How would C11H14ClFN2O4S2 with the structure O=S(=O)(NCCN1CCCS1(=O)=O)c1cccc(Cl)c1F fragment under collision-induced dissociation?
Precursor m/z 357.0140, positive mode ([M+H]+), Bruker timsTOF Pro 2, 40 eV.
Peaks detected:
#mass/charge	Relative intensity
84.081	22
128.991	69
134.028	9
144.986	6
148.043	68
156.997	49
192.952	100
235.994	9
CCS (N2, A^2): 172.5
